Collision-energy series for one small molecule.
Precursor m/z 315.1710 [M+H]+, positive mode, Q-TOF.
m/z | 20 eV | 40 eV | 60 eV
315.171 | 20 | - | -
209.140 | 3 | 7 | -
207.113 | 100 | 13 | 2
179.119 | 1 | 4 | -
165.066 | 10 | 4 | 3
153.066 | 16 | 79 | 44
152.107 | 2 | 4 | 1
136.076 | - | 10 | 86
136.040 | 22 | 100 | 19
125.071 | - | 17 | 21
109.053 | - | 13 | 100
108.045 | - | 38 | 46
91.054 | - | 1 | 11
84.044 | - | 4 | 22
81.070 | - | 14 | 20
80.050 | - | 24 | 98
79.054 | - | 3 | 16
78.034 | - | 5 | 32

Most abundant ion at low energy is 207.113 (C11H15N2O2+); at high energy it is 109.053 (C6H7NO+).
{"formula": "C18H22N2O3", "smiles": "CCC(CNC(=O)c1ccn(C)c(=O)c1)Oc1cccc(C)c1"}
